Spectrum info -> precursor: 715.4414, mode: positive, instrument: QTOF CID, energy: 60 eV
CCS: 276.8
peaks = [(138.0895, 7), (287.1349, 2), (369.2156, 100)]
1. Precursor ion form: [2M+Na]+
2. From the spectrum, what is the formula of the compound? C20H30N2O3
3. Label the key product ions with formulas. 369.2156 C20H30N2NaO3+; 138.0895 C6H13NNaO+
4. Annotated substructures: alcohol; urea; benzene ring
5. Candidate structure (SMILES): CN(CC1CC(O)C1)C(=O)NCc1ccc(OC2CCCCC2)cc1
